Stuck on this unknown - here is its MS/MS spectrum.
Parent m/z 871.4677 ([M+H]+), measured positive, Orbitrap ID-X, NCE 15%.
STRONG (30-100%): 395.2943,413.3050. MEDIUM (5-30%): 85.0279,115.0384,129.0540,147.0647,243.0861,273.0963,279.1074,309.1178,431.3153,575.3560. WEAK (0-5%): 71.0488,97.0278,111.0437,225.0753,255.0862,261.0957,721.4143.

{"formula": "C44H70O17", "name": "PolyphyllinH", "smiles": "CC1CCC2(OC1)OC1CC3C4CC=C5CC(OC6OC(CO)C(OC7OC(CO)C(O)C7O)C(O)C6OC6OC(C)C(O)C(O)C6O)CCC5(C)C4CCC3(C)C1(O)C2C"}
